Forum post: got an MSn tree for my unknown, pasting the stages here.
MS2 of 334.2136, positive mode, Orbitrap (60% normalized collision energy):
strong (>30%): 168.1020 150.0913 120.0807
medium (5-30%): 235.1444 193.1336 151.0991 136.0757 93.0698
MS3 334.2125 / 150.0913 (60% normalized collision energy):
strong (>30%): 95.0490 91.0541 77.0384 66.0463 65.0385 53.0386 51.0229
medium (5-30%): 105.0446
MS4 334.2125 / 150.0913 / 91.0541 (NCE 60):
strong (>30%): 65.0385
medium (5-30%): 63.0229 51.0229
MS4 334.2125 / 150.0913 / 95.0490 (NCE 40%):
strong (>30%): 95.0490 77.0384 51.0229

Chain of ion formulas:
C18H28N3O3+, minus C9H16N2O2 gives C9H12NO+, minus C2H5NO gives C7H7+
C18H28N3O3+, minus C9H16N2O2 gives C9H12NO+, minus C3H5N gives C6H7O+
Adduct	[M+H]+
Formula	C18H27N3O3
Smiles	COc1c(C)cnc(CN2CCOC(C(=O)N3CCCC3)C2)c1C
